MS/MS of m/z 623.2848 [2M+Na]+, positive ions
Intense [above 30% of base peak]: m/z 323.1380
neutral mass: 300.1474
formula: C17H20N2O3
instrument: Bruker timsTOF Pro 2
collision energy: stepped 20/40/60 eV
ccs: 225.3
